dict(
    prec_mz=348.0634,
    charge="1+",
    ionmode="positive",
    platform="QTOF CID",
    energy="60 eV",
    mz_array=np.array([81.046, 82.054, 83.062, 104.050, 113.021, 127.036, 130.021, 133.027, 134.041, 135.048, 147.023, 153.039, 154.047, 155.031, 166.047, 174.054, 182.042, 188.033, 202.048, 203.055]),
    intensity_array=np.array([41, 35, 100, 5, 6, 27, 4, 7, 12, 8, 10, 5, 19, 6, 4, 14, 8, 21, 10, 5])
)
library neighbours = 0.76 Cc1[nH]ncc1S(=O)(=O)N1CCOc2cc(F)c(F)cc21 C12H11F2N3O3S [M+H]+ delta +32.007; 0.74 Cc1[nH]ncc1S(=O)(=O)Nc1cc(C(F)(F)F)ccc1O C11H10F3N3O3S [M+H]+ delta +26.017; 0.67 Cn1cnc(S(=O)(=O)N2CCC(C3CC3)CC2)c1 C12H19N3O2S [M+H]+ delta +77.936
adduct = [M+H]+
neutral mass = 347.0551
formula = C13H12F3N3O3S
smiles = Cn1cnc(S(=O)(=O)N2CCOc3c2cccc3C(F)(F)F)c1
